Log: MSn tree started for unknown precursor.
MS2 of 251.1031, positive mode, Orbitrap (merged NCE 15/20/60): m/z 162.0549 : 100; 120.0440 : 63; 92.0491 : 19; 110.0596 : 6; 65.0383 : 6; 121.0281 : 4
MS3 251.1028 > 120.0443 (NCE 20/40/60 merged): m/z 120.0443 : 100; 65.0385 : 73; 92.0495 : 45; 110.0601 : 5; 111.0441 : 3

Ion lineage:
C12H15N2O4+ -(C5H9NO3)-> C7H6NO+
{"adduct": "[M+H]+", "formula": "C12H14N2O4", "smiles": "C(C)(=O)Nc1ccc(C(=O)N(C)CC(=O)O)cc1"}
